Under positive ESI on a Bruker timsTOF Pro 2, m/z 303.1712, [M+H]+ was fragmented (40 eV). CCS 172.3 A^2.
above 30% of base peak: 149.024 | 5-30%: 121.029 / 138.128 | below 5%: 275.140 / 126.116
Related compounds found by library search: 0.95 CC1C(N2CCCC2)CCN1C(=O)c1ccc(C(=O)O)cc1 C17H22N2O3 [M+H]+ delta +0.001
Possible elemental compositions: C17H22N2O3 (+2.9 ppm), C15H19FN6 (-5.3 ppm), C13H26F3O2P (+5.5 ppm), C11H23N6O2P (+6.3 ppm), C14H23F5O (-9.9 ppm); 22 CHNOPSFCl formulas within 10 ppm
Top-ranked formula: C17H22N2O3
In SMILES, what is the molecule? CC1C(N2CCCC2)CCN1C(=O)c1cccc(C(=O)O)c1
Compound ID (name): 3-{2'-methyl-[1,3'-bipyrrolidine]-1'-carbonyl}benzoic acid
